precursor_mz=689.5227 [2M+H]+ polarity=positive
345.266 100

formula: C20H32N4O
rdbe: 7
instrument: Bruker timsTOF Pro 2
collision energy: 40 eV
ccs: 278.2
